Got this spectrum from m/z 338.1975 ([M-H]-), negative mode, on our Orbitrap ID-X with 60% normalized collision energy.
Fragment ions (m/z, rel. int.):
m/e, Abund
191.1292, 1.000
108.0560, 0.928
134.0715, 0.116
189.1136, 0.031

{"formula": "C19H25N5O", "name": "N-(3,4-Dimethylphenyl)-4-[(6-methylpyrimidin-4-yl)amino]piperidine-1-carboxamide", "smiles": "Cc1cc(NC2CCN(C(=O)Nc3ccc(C)c(C)c3)CC2)ncn1"}
